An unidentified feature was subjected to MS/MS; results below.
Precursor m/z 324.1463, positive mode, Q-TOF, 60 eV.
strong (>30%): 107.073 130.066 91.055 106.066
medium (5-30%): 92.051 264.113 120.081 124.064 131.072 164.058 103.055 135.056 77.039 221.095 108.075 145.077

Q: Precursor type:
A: [M+H]+
Q: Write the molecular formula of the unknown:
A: C17H17N5O2
Q: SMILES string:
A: COc1ccc(C)nc1NC(=O)c1cn(-c2cccc(C)c2)nn1
